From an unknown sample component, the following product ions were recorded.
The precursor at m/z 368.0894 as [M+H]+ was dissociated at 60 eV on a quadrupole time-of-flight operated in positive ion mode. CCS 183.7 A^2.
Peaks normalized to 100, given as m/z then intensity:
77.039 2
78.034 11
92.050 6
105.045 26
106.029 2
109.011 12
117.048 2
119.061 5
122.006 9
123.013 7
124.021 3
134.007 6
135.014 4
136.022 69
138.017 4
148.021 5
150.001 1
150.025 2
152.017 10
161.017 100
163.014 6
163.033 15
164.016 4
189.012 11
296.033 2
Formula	C19H17N3OS2
Groups	amide, thioether, benzene ring, pyridine, thiazole
Smiles	CC1CCN(C(=O)c2cnc(-c3ccccn3)s2)c2ccccc2S1
